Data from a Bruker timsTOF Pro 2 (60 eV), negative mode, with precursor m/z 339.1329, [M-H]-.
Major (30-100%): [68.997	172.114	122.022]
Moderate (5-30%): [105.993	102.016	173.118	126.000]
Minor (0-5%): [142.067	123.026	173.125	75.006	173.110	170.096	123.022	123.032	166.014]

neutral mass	340.1399
precursor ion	C17H18F3N2O2-
fragments	172.114 C12H14N-; 126.000 C5HFNO2-; 122.022 C4H3F3N-; 102.016 C4H2F2N-; 68.997 CF3-
formula	C17H19F3N2O2
groups	amide, benzene ring, trifluoromethyl
smiles	O=C(CC(=O)N1CC2(CCCC2)c2ccccc21)NCC(F)(F)F
